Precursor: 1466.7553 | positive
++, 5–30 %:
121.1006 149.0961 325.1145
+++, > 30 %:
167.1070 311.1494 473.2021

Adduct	[M+NH4]+
Neutral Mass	1448.7188
Formula	C70H112O31
Fragments	325.1145 C12H21O10+; 167.1070 C10H15O2+; 149.0961 C10H13O+; 121.1006 C9H13+
Smiles	C=CC(C)(O)CCC=C(C)C(=O)OCC1OC(OC2CCC3(C)C(CCC4(C)C3CC=C3C5CC(C)(C)C(O)CC5(C(=O)O)CCC34C)C2(C)C)C(O)C(OC2OC(CO)C(O)C(OC3OC(CO)C(O)C(OC4OC(COC5OC(CO)C(O)C(O)C5O)C(O)C(O)C4O)C3O)C2O)C1O
Instrument	Orbitrap ID-X
Collision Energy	NCE 15
